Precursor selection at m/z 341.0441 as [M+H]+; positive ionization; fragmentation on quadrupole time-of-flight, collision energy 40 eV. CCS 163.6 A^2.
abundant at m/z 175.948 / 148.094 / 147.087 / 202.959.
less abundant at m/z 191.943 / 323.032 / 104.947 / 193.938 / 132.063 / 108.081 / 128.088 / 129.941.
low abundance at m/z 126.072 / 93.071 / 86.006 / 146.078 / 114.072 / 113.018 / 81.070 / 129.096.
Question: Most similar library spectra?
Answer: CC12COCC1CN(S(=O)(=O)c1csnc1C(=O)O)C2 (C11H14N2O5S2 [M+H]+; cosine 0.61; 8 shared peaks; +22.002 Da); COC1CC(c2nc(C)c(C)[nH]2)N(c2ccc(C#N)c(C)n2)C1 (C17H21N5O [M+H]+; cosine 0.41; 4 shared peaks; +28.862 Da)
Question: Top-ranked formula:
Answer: C11H14F2N2O4S2
Question: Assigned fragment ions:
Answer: 323.032 C11H13F2N2O3S2+, 191.943 C4H2NO4S2+, 148.094 C7H12F2N+
Question: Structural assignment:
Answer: CC1CN(S(=O)(=O)c2csnc2C(=O)O)CC(C)C1(F)F
